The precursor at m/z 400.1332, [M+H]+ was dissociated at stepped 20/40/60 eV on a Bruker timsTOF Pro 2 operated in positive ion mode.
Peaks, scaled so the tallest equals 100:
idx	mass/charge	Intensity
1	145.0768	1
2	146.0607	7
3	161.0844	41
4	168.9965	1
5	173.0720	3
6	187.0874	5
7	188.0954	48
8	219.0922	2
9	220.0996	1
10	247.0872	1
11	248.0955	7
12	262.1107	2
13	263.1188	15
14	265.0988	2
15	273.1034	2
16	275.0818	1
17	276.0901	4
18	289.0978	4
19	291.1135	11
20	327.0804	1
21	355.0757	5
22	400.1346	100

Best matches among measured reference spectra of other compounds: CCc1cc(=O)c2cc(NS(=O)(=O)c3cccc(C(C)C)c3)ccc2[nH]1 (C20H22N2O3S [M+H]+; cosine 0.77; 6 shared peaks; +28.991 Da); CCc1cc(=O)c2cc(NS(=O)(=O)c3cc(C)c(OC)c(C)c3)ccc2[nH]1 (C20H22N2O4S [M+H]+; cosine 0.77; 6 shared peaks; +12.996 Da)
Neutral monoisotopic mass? 399.1253
What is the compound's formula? C20H21N3O4S
Anyone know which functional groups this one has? amide; aniline nitrogen; sulfonamide; benzene ring; pyridine
Structure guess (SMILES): c1(NS(=O)(=O)c2cccc(C(=O)N(C)C)c2)ccc2[nH]c(CC)cc(=O)c2c1
